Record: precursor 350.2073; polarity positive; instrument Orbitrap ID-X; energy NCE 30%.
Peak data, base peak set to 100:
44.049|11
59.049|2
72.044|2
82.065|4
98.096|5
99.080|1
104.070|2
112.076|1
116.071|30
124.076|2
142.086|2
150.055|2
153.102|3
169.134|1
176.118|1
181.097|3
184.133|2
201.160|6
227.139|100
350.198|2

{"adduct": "[M+H]+", "candidate_formulas": "C18H27N3O4 (-0.4 ppm), C18H33ClFNS (-1.7 ppm), C11H27N9O2S (-2.3 ppm), C15H28FN3O5 (-3.7 ppm), C19H23N7 (-4.2 ppm); 15 CHNOPSFCl formulas within 5 ppm", "formula": "C18H27N3O4", "precursor_ion": "C18H28N3O4+", "fragments": "227.139 C11H19N2O3+, 201.160 C10H21N2O2+, 116.071 C5H10NO2+, 98.096 C6H12N+, 44.049 C2H6N+", "smiles": "CCOCC(=O)NCC1CCN(C(=O)Nc2ccccc2OC)CC1"}
